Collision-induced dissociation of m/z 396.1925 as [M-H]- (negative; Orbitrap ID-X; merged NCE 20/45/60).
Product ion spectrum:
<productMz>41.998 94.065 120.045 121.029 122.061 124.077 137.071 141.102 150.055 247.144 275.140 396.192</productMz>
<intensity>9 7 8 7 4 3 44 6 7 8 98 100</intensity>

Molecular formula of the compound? C22H27N3O4. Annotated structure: N1(C(=O)c2[nH]c(C)cc2C)CCC(CC(=O)NCc2ccc3c(c2)OCO3)CC1. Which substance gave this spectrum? N-[(2H-1,3-BENZODIOXOL-5-YL)METHYL]-2-[1-(3,5-DIMETHYL-1H-PYRROLE-2-CARBONYL)PIPERIDIN-4-YL]ACETAMIDE.
